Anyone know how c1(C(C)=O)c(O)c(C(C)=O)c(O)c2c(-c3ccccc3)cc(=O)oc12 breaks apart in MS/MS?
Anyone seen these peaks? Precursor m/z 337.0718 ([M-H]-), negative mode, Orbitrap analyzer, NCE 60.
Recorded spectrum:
M (5-30%): 207.081	211.039 [C13H7O3-]	221.060	249.055 [C16H9O3-]	251.071 [C16H11O3-]. S (30-100%): 83.013	209.060 [C14H9O2-]	253.050 [C15H9O4-]	277.050 [C17H9O4-]	279.029 [C16H7O5-]	295.060 [C17H11O5-]	321.040 [C18H9O6-].
